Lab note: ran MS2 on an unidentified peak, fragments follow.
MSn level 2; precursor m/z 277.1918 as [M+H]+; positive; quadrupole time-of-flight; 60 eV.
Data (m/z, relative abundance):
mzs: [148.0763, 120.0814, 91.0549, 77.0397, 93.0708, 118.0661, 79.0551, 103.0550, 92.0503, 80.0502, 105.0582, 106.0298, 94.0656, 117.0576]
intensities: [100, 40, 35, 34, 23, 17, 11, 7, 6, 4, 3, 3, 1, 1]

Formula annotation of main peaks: 148.0763 C9H10NO+; 120.0814 C8H10N+; 118.0661 C8H8N+; 103.0550 C8H7+; 93.0708 C7H9+; 91.0549 C7H7+; 79.0551 C6H7+; 77.0397 C6H5+. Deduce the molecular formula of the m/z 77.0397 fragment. C6H5+. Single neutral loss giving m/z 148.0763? C7H15NO. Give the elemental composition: C16H24N2O2. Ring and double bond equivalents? 6. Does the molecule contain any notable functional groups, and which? amide. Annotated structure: CC(C)OC1CC(NC(=O)c2cc3c([nH]2)CCCC3)C1.
